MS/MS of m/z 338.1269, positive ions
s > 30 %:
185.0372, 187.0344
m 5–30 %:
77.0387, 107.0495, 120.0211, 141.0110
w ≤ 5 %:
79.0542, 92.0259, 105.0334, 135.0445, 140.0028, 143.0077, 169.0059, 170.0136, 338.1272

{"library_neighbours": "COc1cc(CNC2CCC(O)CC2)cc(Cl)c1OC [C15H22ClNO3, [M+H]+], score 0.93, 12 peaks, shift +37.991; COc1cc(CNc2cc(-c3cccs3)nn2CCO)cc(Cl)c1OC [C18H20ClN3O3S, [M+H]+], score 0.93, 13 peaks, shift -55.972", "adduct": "[M+H]+", "neutral_mass": "337.1193", "candidate_formulas": "C16H20ClN3O3 (+0.9 ppm), C8H18F3N5O6 (-3.8 ppm), C16H20ClF4N (-7.2 ppm); 58 CHNOPSFCl formulas within 10 ppm", "formula": "C16H20ClN3O3", "fragments": "185.0372 C9H10ClO2+, 141.0110 C7H6ClO+, 135.0445 C8H7O2+, 107.0495 C7H7O+, 77.0387 C6H5+", "groups": "methoxy, tertiary amine, benzene ring, pyrrolidine, aryl chloride", "smiles": "COc1cc(CN2CCC(c3nc(C)no3)C2)cc(Cl)c1OC", "name": "5-{1-[(3-chloro-4,5-dimethoxyphenyl)methyl]pyrrolidin-3-yl}-3-methyl-1,2,4-oxadiazole", "instrument": "Bruker timsTOF Pro 2", "collision_energy": "stepped 20/40/60 eV", "ccs": "178.2"}
